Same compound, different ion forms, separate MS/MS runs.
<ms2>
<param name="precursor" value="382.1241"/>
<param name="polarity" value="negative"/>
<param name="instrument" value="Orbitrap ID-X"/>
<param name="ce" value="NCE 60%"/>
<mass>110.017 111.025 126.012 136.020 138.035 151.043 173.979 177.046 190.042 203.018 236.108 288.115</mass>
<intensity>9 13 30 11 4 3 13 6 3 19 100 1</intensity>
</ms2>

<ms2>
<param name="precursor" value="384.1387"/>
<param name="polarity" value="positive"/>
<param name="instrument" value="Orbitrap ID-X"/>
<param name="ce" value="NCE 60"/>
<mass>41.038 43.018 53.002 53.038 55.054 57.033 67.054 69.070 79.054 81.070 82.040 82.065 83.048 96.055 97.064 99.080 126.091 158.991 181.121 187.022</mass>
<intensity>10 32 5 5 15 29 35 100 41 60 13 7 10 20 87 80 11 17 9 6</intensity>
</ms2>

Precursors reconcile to 383.1314 from 382.1241 as [M-H]-, 383.1314 from 384.1387 as [M+H]+.
Predicted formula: C17H22FN3O4S. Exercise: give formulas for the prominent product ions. from the [M-H]- precursor, 111.025 C6H4FO-. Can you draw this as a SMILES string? CCOc1ccc(S(=O)(=O)Nc2cnn(CC3CCOCC3)c2)cc1F.
